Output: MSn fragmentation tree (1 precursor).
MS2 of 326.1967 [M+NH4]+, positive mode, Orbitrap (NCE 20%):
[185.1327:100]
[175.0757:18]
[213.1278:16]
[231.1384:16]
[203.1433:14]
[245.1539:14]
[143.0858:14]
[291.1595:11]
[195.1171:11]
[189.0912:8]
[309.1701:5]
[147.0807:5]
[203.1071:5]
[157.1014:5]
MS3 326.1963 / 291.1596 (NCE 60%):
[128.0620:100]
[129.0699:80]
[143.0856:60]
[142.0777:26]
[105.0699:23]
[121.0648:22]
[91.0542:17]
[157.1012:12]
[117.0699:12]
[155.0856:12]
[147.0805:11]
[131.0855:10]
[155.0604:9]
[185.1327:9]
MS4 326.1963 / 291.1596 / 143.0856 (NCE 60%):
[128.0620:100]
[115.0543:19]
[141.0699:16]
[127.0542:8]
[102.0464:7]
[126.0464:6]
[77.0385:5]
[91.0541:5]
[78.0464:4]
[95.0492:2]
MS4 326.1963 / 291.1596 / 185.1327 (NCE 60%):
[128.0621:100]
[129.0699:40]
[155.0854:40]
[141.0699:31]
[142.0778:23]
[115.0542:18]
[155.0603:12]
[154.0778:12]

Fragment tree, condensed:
C17H28NO5+, minus H5NO gives C17H23O4+, minus C6H12O4 gives C11H11+
C17H28NO5+, minus H5NO gives C17H23O4+, minus C3H6O4 gives C14H17+
Q: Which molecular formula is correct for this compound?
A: C17H24O5
Q: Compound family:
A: Lipids and lipid-like molecules > Prenol lipids > Terpene lactones
Q: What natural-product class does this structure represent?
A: Terpenoids; Sesquiterpenoids; Germacrane sesquiterpenoids
Q: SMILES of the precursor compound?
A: C=C1C(=O)OC2CC(C)=C(C(C)CCCOC(C)=O)C(O)C12
Q: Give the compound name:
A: Inulicin
